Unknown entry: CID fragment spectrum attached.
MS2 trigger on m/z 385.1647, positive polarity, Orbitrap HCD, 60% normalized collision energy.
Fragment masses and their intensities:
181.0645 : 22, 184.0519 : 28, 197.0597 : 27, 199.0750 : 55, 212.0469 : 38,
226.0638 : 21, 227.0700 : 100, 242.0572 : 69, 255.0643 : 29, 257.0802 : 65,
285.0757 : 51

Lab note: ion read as [M+H]+, so M = 385.1647 - 1.0073 = 384.1574 Da.
Only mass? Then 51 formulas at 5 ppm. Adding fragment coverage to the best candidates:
C22H24O6 +0.4 ppm, 96%
C20H26F2O3S +0.9 ppm, 79%
C12H22F2N6O6 +1.4 ppm, 73%
C16H25N4O5P +3.0 ppm, 56%
C14H27F2N4O2PS +3.6 ppm, 75%
Fragment-based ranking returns C22H24O6; error = +0.4 ppm, RDBE = 11.
Going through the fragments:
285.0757 C16H13O5+, loss of C6H12O
257.0802 C15H13O4+, loss of C7H12O2
255.0643 C15H11O4+, loss of C7H14O2
242.0572 C14H10O4+, loss of C8H15O2
227.0700 C14H11O3+, loss of C8H14O3
199.0750 C13H11O2+, loss of C9H14O4
184.0519 C12H8O2+, loss of C10H17O4
To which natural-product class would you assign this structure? Shikimates and Phenylpropanoids; Lignans; Dibenzocyclooctadienes lignans
Hit: Schizandrin C, C22H24O6, O1COc2cc3c(c(OC)c21)-c1c(cc2c(c1OC)OCO2)CC(C)C(C)C3
